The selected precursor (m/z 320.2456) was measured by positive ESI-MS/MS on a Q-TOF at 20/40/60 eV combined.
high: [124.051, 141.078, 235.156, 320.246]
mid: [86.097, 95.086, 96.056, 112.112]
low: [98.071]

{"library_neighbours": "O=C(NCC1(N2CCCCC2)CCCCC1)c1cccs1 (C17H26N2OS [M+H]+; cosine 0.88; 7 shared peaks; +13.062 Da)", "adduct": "[M+H]+", "neutral_mass": "319.2372", "formula": "C17H29N5O", "smiles": "Cn1ccc(NC(=O)NCC2(N3CCCCC3)CCCCC2)n1"}
